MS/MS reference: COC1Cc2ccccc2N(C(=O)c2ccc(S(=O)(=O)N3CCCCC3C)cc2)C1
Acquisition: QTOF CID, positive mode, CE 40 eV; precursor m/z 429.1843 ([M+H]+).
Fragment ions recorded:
266.085	100	C13H16NO3S+
202.123	89
105.034	81	C7H5O+
77.039	9	C6H5+
268.084	7
146.064	5	C6H12NOS+
132.081	4	C9H10N+
397.158	3	C22H25N2O3S+
